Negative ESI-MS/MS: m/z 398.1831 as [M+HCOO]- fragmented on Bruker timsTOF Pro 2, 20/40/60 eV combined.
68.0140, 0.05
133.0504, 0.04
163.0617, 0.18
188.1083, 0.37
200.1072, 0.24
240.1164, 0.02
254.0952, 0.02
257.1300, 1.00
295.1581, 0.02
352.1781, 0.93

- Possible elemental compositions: C19H23N5O2 (-0.8 ppm), C14H24ClN9 (+1.6 ppm), C17H22F3N5 (+6.1 ppm); 31 CHNOPSFCl formulas within 10 ppm
- Suggest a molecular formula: C19H23N5O2
- Fragment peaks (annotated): 352.1781 C19H22N5O2-, 257.1300 C15H17N2O2-, 188.1083 C12H14NO-
- Which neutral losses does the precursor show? CH2O2 (formic acid from the adduct) to 352.1781
- Proposed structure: CNC(=O)C1Cn2c(C)nnc2CN1C(=O)c1ccc2c(c1)CCCC2
